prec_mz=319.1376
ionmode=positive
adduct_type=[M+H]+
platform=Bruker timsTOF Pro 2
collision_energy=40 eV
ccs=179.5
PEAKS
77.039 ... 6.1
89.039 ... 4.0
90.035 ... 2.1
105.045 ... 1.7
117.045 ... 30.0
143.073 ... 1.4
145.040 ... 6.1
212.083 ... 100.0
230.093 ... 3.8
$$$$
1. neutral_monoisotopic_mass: 318.1292
2. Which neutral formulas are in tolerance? C8H18ClF3N8 (+2.6 ppm), C12H24F2O5S (-2.9 ppm), C16H16F2N4O (+3.5 ppm), C18H22O3S (+4.3 ppm), C8H20F2N6O3S (+5.5 ppm); 46 CHNOPSFCl formulas within 10 ppm
3. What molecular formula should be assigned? C16H16F2N4O
4. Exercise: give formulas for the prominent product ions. 212.083 C12H10N3O+, 77.039 C6H5+
5. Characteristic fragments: 77.039 = phenyl
6. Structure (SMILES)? O=C(NC1(C(F)F)CC1)c1nc(C2CC2)n(-c2ccccc2)n1
